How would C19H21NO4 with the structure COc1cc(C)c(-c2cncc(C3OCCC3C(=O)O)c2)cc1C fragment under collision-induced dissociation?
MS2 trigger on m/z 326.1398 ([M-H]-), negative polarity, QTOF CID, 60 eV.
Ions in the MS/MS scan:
**+++ (over 30%)** 221.0849,236.1085
**++ (5 to 30%)** 220.0769,234.0922,235.1005
**+ (up to 5%)** 145.0655
